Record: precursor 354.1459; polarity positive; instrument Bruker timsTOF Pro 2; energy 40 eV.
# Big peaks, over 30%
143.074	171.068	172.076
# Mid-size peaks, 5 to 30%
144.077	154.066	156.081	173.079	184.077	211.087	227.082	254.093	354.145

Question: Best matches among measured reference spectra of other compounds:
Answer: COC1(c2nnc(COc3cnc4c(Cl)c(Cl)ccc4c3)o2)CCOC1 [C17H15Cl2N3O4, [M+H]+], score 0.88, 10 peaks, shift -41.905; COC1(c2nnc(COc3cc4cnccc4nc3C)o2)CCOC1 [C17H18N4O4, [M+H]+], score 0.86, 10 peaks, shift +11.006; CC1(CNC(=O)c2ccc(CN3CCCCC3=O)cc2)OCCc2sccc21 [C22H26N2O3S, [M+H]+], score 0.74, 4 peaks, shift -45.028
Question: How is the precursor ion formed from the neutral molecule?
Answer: [M+H]+
Question: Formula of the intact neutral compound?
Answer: C19H19N3O4
Question: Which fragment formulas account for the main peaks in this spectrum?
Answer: 172.076 C11H10NO+, 171.068 C11H9NO+, 143.074 C10H9N+
Question: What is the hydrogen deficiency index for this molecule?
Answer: 12
Question: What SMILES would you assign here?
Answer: C1CC(OC)(c2nnc(COc3ccc(-c4ccccc4)nc3)o2)CO1
